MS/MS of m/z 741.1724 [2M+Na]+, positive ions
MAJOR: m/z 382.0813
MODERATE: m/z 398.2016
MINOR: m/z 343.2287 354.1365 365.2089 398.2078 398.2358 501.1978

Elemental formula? C19H18ClNO4. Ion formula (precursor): C38H36Cl2N2NaO8+. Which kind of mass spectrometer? Bruker timsTOF Pro 2. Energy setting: 20 eV. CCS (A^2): 261.7.
